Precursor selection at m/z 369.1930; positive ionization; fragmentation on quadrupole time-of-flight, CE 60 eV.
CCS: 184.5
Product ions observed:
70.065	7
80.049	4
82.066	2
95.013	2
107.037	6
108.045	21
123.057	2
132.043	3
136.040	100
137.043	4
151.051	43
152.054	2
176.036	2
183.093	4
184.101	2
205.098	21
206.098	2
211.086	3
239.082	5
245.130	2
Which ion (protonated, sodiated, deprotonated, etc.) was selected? [M+H]+. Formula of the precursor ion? C20H25N4O3+. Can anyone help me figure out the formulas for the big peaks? 151.051 C7H7N2O2+, 136.040 C7H6NO2+, 108.045 C6H6NO+. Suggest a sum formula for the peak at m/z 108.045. C6H6NO+. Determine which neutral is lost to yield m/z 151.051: C13H18N2O. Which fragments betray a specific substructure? 70.065 = pyrrolinium (proline/pyrrolidine immonium). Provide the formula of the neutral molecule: C20H24N4O3. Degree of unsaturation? 11. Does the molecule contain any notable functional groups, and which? amide, benzene ring, pyrrolidine. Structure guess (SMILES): Cn1cc(C(N)=O)cc1C(=O)Nc1ccc(CCC(=O)N2CCCC2)cc1. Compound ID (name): 1-methyl-N2-{4-[3-oxo-3-(pyrrolidin-1-yl)propyl]phenyl}-1H-pyrrole-2,4-dicarboxamide.
